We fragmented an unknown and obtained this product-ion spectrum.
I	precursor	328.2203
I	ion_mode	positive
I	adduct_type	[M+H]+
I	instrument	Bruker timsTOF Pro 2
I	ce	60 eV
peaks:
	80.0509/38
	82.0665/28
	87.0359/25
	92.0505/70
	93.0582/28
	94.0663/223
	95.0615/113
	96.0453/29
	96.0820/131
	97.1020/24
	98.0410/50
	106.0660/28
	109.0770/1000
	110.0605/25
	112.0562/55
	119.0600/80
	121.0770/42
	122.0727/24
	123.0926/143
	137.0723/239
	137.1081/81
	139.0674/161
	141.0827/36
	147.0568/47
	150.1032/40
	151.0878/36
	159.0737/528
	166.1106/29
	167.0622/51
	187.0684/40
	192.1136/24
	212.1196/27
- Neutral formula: C17H27F2N3O
- What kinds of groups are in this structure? amide; pyrazole
- Substance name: 2-[1-(difluoromethyl)-3,5-dimethyl-1H-pyrazol-4-yl]-N-ethyl-N-(2-methylcyclohexyl)acetamide
- Write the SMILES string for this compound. CCN(C(=O)Cc1c(C)nn(C(F)F)c1C)C1CCCCC1C
